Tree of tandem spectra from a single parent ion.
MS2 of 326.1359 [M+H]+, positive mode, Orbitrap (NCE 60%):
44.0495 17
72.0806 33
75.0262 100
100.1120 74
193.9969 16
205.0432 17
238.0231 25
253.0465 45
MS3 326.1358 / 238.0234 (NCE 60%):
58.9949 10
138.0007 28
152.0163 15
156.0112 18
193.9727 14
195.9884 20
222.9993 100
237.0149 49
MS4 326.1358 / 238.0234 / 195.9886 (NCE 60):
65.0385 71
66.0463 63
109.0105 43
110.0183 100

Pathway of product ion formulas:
C15H24N3OS2+, minus C5H14N gives C10H10N2OS2+, minus C2H4N gives C8H6NOS2+
What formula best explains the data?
C15H23N3OS2
SMILES:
c12nc(SC)nc(OCCN(CC)CC)c1c(C)c(C)s2
